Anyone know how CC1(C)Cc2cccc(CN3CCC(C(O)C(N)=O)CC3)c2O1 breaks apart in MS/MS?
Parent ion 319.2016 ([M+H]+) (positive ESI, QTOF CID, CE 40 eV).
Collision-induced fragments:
strong (>30%): 161.097 119.049
medium (5-30%): 91.054
weak (<5%): 133.101 105.070 133.065
CCS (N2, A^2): 175.8
